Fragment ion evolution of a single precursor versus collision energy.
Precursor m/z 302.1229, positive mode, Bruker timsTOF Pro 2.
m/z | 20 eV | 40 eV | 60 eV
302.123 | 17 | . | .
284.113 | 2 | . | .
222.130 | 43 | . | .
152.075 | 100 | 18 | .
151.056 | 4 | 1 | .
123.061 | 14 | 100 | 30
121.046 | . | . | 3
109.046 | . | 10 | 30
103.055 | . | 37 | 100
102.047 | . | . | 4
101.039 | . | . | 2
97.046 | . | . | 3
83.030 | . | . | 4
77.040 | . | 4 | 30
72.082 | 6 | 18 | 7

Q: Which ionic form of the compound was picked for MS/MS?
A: [M+H]+
Q: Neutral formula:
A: C14H20FNO3S
Q: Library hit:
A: 3-(3-fluorophenyl)-N-(2-methanesulfonyl-2-methylpropyl)propanamide
Q: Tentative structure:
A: CC(C)(CNC(=O)CCc1cccc(F)c1)S(C)(=O)=O
